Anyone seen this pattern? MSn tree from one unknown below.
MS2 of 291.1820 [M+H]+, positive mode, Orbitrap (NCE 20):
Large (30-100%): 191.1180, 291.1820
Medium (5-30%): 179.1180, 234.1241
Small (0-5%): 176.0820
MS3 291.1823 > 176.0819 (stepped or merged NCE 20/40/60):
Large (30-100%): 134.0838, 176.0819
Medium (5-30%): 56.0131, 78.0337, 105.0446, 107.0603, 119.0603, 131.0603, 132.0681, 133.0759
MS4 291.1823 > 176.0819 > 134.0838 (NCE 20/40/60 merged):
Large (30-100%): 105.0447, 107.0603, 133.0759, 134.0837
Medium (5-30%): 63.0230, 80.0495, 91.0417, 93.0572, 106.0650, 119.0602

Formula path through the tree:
C15H23N4O2+ -(C6H13NO)-> C9H10N3O+ -(CNO)-> C8H10N2+
Which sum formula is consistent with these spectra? C15H22N4O2. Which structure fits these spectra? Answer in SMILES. CC1CN(c2ccc(CNC(=O)NC3CC3)cn2)CCO1.
